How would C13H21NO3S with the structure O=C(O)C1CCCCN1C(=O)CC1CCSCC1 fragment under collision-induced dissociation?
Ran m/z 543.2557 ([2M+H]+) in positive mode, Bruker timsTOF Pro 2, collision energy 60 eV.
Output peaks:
65.038 ... 2%, 84.082 ... 26%, 99.027 ... 56%, 115.058 ... 48%, 130.087 ... 88%, 143.053 ... 100%
Collision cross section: 219.5
